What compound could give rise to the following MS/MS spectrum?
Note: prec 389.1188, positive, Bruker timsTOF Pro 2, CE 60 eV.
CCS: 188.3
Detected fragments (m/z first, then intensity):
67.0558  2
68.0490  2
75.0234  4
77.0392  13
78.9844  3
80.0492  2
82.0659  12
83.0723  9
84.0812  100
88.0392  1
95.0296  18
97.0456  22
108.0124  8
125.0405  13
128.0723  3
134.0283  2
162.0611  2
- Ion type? [M+H]+
- Anyone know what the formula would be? C16H21FN2O6S
- Best-matching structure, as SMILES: CS(=O)(=O)N1CCC(N(CC(=O)O)C(=O)COc2ccccc2F)CC1
